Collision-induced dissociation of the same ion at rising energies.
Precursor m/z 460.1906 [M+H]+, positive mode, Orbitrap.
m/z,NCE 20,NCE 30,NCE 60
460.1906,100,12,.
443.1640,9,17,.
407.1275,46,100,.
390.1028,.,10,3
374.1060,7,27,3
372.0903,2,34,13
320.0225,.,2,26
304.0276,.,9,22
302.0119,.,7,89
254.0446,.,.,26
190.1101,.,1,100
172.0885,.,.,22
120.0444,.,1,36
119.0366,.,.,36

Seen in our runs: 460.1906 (C23H30N3O5S+) tops the low-energy scan, 190.1101 (C11H14N2O+) tops the high-energy scan.
1. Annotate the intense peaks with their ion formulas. 443.1640 C23H27N2O5S+; 374.1060 C19H20NO5S+; 372.0903 C19H18NO5S+; 304.0276 C14H10NO5S+; 302.0119 C14H8NO5S+; 190.1101 C11H14N2O+; 172.0885 C12H12O+; 120.0444 C7H6NO+
2. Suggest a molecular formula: C23H29N3O5S
3. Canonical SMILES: C(CC(C)C)Oc1ccc(S(=O)(=O)Nc2ccc(C(=O)N3CCCC3)cc2)cc1C(N)=O
4. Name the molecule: 2-(isopentyloxy)-5-{[4-(1-pyrrolidinylcarbonyl)anilino]sulfonyl}benzamide
